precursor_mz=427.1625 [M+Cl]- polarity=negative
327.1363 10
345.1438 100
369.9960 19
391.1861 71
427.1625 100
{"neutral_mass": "392.1947", "candidate_formulas": "C14H29N6O5P (-1.5 ppm), C21H26F6 (-2.0 ppm), C14H26F2N8OS (+3.2 ppm), C20H28N2O6 (-4.2 ppm); 43 CHNOPSFCl formulas within 5 ppm", "formula": "C20H28N2O6", "fragments": "391.1861 C20H27N2O6-, 345.1438 C18H21N2O5-", "neutral_losses": "ClH (hydrogen chloride) to 391.1861", "name": "JPM-OEt", "smiles": "CCOC(=O)C1OC1C(=O)NC(CC(C)C)C(=O)NCCc1ccc(O)cc1", "instrument": "Orbitrap ID-X", "collision_energy": "NCE 15%"}
